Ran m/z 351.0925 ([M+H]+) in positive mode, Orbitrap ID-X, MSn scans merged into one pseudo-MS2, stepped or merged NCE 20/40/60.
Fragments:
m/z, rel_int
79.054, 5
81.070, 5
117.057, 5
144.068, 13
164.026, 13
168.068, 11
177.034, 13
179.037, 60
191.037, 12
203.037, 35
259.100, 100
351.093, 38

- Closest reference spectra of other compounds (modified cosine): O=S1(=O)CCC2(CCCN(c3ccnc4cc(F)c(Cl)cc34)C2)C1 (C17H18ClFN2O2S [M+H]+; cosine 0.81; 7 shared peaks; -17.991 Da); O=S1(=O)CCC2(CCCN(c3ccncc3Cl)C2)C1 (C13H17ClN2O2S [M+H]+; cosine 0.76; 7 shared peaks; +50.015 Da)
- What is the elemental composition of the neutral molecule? C17H19ClN2O2S
- Fragment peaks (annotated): 259.100 C15H16ClN2+, 203.037 C11H8ClN2+, 179.037 C9H8ClN2+
- Interpret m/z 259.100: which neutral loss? C2H4O2S
- Structural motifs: sulfone; benzene ring; pyridine; piperidine; aryl chloride
- Structure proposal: O=S1(=O)CCC2(CCCN(c3ccnc4cc(Cl)ccc34)C2)C1
